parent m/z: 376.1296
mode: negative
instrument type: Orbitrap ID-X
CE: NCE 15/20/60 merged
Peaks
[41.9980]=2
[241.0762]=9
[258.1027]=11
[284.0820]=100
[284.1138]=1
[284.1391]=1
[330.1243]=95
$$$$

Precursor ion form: [M+HCOO]-. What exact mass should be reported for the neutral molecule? 331.1321. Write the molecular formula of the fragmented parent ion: C21H18N3O4-. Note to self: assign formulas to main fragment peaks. 330.1243 C20H16N3O2-, 284.0820 C18H10N3O-, 258.1027 C17H12N3-. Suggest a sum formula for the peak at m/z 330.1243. C20H16N3O2-. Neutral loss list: CH2O2 (formic acid from the adduct) to 330.1243. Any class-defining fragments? 41.9980 = cyanate. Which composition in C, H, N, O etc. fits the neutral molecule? C20H17N3O2. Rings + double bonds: 14. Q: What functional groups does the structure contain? carbamate, benzene ring, pyridine, indole. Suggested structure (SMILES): CCOC(=O)Nc1cccc(-c2nccc3c2[nH]c2ccccc23)c1.
